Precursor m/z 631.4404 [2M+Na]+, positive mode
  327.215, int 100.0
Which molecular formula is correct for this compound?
C17H28N4O
MS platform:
Bruker timsTOF Pro 2
Energy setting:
40 eV
CCS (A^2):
252.9
